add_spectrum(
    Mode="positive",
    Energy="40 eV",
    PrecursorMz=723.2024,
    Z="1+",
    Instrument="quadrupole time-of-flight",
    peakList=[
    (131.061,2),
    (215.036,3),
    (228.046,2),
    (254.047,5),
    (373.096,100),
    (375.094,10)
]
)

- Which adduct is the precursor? [2M+Na]+
- MolecularFormula: C16H14N8S
- Which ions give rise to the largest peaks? 373.096 C16H14N8NaS+
- Tentative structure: Cn1c(SCc2nnnn2-c2ccccc2)nnc1-c1ccncc1
- Name: 4-(4-methyl-5-{[(1-phenyl-1H-1,2,3,4-tetrazol-5-yl)methyl]sulfanyl}-4H-1,2,4-triazol-3-yl)pyridine
